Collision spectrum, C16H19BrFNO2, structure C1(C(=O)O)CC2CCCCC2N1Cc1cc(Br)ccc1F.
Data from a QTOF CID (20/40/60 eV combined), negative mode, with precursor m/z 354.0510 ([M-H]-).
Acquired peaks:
78.9194 : 648; 183.9518 : 157; 306.0502 : 1000; 334.0438 : 43; 354.0512 : 783
Collision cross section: 174.0
